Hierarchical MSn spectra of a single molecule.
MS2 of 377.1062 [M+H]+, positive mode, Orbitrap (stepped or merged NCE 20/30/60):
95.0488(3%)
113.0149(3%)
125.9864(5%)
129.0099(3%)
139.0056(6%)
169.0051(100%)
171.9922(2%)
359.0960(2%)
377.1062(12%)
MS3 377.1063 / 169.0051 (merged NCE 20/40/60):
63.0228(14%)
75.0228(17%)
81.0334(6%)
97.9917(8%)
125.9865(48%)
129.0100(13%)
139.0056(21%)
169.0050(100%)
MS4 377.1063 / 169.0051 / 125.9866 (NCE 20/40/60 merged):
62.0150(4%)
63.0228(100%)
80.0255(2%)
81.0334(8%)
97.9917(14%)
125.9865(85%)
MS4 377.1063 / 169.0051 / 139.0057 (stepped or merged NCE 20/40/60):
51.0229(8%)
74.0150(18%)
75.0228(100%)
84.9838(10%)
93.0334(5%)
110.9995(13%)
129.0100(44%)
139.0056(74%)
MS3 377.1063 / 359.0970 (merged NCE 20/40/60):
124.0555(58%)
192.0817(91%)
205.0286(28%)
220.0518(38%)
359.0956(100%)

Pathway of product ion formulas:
C19H19ClFN2O3+, minus C11H13FN2O gives C8H6ClO2+, minus C2H3O gives C6H3ClO+
C19H19ClFN2O3+, minus H2O gives C19H17ClFN2O2+
What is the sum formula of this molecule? C19H18ClFN2O3
Putative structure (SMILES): COc1ccc(Cl)cc1C(=O)NCC1CC(=O)N(c2ccc(F)cc2)C1
